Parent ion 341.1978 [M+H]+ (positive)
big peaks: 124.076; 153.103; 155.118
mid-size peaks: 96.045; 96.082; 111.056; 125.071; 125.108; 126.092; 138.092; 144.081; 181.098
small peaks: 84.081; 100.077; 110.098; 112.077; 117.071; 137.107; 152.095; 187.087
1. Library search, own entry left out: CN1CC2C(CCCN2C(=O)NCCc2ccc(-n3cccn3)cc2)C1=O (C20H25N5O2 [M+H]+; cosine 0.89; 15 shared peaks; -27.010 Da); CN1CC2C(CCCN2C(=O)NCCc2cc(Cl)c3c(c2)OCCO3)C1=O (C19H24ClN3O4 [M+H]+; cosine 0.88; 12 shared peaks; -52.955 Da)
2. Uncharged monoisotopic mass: 340.1899
3. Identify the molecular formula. C19H24N4O2
4. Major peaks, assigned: 155.118 C8H15N2O+; 153.103 C8H13N2O+; 144.081 C10H10N+; 138.092 C8H12NO+; 124.076 C7H10NO+
5. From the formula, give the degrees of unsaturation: 10
6. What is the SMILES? CN1CC2C(CCCN2C(=O)NCCc2cccc3[nH]ccc23)C1=O
7. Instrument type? Bruker timsTOF Pro 2
8. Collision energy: 40 eV
9. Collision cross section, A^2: 179.4
